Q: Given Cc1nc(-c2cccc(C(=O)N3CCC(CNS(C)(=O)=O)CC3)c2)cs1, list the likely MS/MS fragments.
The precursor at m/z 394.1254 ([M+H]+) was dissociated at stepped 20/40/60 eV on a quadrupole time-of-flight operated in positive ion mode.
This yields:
89.039, 4
133.011, 7
174.038, 77
176.035, 4
202.033, 100
204.030, 6
394.127, 56
CCS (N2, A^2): 185.8
